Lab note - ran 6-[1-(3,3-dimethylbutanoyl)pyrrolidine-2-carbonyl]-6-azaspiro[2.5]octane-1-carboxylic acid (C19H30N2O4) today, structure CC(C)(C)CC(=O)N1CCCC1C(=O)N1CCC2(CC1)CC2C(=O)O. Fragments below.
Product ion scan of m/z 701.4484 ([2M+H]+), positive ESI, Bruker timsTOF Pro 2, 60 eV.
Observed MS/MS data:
big peaks, > 30 %:
168.1391 [C10H18NO+], 196.1342 [C11H18NO2+]
mid-size peaks, 5–30 %:
70.0667 [C4H8N+], 253.1550 [C13H21N2O3+]
small peaks, ≤ 5 %:
99.0817 [C6H11O+]
